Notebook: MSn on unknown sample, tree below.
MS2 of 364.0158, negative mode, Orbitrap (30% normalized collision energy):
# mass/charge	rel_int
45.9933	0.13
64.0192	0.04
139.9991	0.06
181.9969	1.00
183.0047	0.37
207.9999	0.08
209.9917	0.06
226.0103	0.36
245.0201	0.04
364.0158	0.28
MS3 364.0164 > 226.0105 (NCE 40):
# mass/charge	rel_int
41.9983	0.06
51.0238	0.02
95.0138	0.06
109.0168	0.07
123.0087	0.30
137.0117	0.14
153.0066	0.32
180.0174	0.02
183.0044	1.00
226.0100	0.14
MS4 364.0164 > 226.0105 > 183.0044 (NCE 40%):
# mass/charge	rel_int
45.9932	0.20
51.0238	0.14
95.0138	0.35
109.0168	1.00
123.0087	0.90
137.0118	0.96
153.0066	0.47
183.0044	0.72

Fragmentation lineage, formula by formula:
C12H6N5O9- -(C5H2N2O3)-> C7H4N3O6- -(CHNO)-> C6H3N2O5-
Q: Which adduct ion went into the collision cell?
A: [M-H]-
Q: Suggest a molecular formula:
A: C12H7N5O9
Q: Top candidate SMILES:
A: O=C(NN=Cc1ccc([N+](=O)[O-])o1)c1cc([N+](=O)[O-])cc([N+](=O)[O-])c1O
Q: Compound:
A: Nifursol
